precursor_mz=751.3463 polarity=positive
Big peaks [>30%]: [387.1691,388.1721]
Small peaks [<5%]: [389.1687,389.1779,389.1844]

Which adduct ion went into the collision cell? [2M+Na]+
Determine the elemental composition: C22H24N2O3
Write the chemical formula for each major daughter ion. 387.1691 C22H24N2NaO3+
Instrument: Bruker timsTOF Pro 2
Collision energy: 60 eV
Collision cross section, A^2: 271.3
